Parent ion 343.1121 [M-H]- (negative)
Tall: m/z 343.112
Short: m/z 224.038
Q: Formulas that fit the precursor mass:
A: C18H20N2O3S (-0.3 ppm), C10H16N8O6 (+0.3 ppm), C16H14F2N6O (-1.0 ppm), C19H13FN6 (+2.3 ppm), C13H15F3N6O2 (-4.3 ppm); 40 CHNOPSFCl formulas within 5 ppm
Q: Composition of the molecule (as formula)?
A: C18H20N2O3S
Q: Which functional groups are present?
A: amide; sulfonamide; benzene ring
Q: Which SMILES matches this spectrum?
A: C1CN(C(C)=O)c2ccc(S(=O)(=O)NC(C)c3ccccc3)cc21
Q: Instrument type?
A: Orbitrap ID-X
Q: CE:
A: NCE 20%
